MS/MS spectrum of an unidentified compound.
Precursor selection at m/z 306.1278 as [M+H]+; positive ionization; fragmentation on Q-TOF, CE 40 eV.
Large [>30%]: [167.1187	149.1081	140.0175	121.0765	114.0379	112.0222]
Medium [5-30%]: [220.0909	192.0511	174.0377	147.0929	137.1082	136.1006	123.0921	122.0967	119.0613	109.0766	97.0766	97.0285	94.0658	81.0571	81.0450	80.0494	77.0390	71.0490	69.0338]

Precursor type [M+H]+; M(neutral) = 306.1278 - 1.0073 = 305.1205 Da.
Formula: C15H19N3O2S, +2.4 ppm, RDBE 8 (one of 39 candidates at 10 ppm).
Fragment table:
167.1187 C9H15N2O+, loss of C6H5NOS
149.1081 C9H13N2+, loss of C6H7NO2S
140.0175 C6H6NOS+, loss of C9H14N2O
121.0765 C7H9N2+, loss of C8H11NO2S
114.0379 C5H8NS+, loss of C10H12N2O2
112.0222 C5H6NS+, loss of C10H14N2O2
94.0658 C6H8N+, loss of C9H12N2O2S
Candidate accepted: CCn1cc(C2OCCC2C(=O)Nc2cscc2C)cn1, C15H19N3O2S.
